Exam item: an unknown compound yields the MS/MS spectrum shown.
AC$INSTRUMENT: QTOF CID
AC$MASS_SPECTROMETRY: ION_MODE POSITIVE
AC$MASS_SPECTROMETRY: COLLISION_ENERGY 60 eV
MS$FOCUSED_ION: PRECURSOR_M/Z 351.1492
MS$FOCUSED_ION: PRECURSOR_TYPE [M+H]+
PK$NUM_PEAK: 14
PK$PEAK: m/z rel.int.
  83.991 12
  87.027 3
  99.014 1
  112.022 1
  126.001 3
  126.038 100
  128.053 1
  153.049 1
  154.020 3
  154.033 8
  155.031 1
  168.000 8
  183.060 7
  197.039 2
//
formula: C16H22N4O3S
smiles: C1OCCN(C(=O)c2cnc(CCC)s2)C1c1nnc(C(C)C)o1
